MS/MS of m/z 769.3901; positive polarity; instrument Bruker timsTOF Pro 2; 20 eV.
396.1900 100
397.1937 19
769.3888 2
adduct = [2M+Na]+
formula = C20H27N3O4
rdbe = 9
